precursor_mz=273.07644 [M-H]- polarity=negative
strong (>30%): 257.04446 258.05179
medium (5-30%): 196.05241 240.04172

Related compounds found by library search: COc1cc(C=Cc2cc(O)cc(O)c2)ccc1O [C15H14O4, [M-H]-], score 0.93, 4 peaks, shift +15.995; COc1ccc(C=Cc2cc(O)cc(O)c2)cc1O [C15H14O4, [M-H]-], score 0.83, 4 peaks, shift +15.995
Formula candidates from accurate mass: C15H14O5 (-1.5 ppm), C11H10F4N4 (-1.6 ppm), C16H18S2 (-4.7 ppm); 18 CHNOPSFCl formulas within 5 ppm
Formula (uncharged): C15H14O5
Peak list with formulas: 258.05179 C14H10O5-; 257.04446 C14H9O5-; 240.04172 C14H8O4-; 196.05241 C13H8O2-
Can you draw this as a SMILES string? COc1c(O)cc(C=Cc2cc(O)cc(O)c2)cc1O
Identify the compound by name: (E)-4-Methoxystilbene-3,3',5,5'-tetrol
Taxa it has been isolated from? Yucca schidigera, Yucca periculosa
Which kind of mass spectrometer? Orbitrap ID-X
CE: NCE 30
